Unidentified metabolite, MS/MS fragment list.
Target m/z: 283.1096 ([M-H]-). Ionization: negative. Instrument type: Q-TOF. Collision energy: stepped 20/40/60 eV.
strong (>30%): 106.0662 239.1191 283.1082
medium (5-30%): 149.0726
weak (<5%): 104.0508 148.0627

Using [M-H]-, the arithmetic 283.1096 + 1.0073 gives 284.1169 Da for M.
32 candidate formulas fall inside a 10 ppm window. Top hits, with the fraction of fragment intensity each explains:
C13H17FN2O4 -1.3 ppm, 100%
C7H18FN6O3P +2.4 ppm, 97%
C16H16N2O3 +2.8 ppm, 100%
C10H17N6O2P +6.4 ppm, 100%
C9H13FN8O2 +8.2 ppm, 100%
Fragment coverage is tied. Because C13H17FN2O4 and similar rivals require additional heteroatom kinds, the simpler C16H16N2O3 is chosen (+2.8 ppm; RDBE 10).
Annotated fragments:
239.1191 C15H15N2O-, loss of carbon dioxide (CO2)
149.0726 C8H9N2O-, loss of C8H6O2
106.0662 C7H8N-, loss of C9H7NO3
What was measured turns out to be C(=O)(O)c1cccc(CNC(=O)c2ccc(C)nc2C)c1, i.e. C16H16N2O3.
